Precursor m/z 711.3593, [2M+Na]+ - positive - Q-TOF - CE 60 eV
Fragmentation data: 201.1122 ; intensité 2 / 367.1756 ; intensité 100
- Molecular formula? C18H24N4O3
- Ion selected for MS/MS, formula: C36H48N8NaO6+
